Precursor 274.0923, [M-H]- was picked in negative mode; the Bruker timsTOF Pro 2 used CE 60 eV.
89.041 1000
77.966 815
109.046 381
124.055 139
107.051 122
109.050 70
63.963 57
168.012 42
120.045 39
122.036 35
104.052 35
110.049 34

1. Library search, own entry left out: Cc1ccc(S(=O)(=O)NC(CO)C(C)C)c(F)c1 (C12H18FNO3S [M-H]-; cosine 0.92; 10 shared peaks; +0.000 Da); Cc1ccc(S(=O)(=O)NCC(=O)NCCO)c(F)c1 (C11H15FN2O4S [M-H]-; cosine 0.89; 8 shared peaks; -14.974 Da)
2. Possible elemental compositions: C12H18FNO3S (+1.6 ppm), C12H16ClF2N3 (-1.8 ppm), C9H16F3NO5 (+5.5 ppm), C10H15F2N5S (-7.4 ppm); 23 CHNOPSFCl formulas within 10 ppm
3. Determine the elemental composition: C12H18FNO3S
4. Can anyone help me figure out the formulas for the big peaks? 168.012 C7H6NO2S-, 109.046 C7H6F-, 77.966 NO2S-, 63.963 O2S-
5. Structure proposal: CCCC(O)CNS(=O)(=O)c1ccc(C)cc1F
